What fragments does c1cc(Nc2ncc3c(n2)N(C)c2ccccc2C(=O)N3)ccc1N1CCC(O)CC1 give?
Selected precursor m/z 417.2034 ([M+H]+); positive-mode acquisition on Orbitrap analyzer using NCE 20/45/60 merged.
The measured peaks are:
134.0600 22 C8H8NO+
158.0963 10 C11H12N+
159.1041 7 C11H13N+
176.1071 15 C11H14NO+
177.1150 11 C11H15NO+
199.0739 7 C11H9N3O+
200.0819 43
213.0772 10 C11H9N4O+
332.1411 17
345.1457 8 C19H17N6O+
359.1614 23 C20H19N6O+
372.1817 10 C22H22N5O+
390.1927 13 C22H24N5O2+
399.1926 13 C23H23N6O+
401.1842 9 C23H23N5O2+
417.2030 100 C23H25N6O2+
